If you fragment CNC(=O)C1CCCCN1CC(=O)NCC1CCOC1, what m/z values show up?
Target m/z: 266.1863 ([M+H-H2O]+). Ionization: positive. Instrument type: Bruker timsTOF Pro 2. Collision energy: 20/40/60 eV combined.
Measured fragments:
68.050 [8] 98.097 [38] 109.076 [100] 130.123 [14] 137.071 [26]
234.161 [24] 266.187 [61]
CCS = 166.2
